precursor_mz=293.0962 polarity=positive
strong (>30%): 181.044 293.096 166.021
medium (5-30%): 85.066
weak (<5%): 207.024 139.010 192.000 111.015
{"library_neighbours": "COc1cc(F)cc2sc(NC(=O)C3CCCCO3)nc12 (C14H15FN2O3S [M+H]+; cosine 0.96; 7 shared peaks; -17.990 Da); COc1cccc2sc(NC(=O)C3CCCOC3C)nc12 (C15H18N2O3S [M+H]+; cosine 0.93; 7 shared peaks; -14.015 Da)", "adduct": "[M+H]+", "formula": "C14H16N2O3S", "smiles": "COc1cccc2sc(NC(=O)C3CCCCO3)nc12", "instrument": "Bruker timsTOF Pro 2", "collision_energy": "20/40/60 eV combined", "ccs": "166.9"}
